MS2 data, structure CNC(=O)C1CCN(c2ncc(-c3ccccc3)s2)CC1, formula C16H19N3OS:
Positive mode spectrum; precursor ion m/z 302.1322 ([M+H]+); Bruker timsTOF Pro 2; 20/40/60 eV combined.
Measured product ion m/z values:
HIGH (over 30%): m/z 189.049 [C10H9N2S+]; 271.090 [C15H15N2OS+]; 302.132 [C16H20N3OS+]
MID (5 to 30%): m/z 91.055; 135.027; 215.064 [C12H11N2S+]; 243.095 [C14H15N2S+]
Collision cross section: 173.0
